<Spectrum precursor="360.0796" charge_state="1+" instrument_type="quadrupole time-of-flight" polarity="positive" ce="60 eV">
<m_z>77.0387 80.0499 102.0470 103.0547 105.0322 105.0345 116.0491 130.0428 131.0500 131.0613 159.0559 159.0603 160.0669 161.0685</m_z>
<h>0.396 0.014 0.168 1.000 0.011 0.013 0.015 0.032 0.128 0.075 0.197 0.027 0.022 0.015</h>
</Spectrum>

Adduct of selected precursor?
[M+H]+
Formula:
C17H11F2N3O4
Proposed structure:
O=C(Cc1n[nH]c(=O)c2ccccc12)Nc1ccc2c(c1)OC(F)(F)O2
